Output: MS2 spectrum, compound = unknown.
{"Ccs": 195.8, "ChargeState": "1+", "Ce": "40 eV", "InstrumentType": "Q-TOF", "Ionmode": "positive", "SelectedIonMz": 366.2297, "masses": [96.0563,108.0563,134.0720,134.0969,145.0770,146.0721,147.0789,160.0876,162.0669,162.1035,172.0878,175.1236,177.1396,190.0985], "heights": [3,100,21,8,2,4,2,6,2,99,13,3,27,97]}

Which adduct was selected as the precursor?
[M+H]+
What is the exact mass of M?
365.2216
Parent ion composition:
C21H28N5O+
Suggest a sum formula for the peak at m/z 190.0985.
C10H12N3O+
From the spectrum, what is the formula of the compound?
C21H27N5O
RDB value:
11
Molecular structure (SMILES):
Cc1ccccc1N1CCN(C(=O)C2CCN(c3cnccn3)CC2)CC1
